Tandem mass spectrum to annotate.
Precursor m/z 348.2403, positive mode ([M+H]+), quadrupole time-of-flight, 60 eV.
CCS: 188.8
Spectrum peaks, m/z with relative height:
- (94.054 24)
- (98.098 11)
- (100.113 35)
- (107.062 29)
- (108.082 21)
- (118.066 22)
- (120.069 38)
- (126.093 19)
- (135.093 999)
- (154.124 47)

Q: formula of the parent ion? C18H30N5O2+. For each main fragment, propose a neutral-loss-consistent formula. 154.124 C9H16NO+, 135.093 C8H11N2+, 120.069 C7H8N2+. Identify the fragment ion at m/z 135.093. C8H11N2+. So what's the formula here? C18H29N5O2. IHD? 7. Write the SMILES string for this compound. O=C(NCCC(=O)N1CCCCCC1)NCc1cn2c(n1)CCCC2.
